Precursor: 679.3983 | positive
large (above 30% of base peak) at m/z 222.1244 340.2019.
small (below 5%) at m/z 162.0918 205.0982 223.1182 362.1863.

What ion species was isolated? [2M+H]+. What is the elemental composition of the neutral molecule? C20H25N3O2. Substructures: amide, urea, benzene ring. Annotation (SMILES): CC(=O)Nc1cccc(C(C)NC(=O)NC(C)c2ccccc2C)c1. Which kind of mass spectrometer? Bruker timsTOF Pro 2. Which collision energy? 20 eV. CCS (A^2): 255.6.
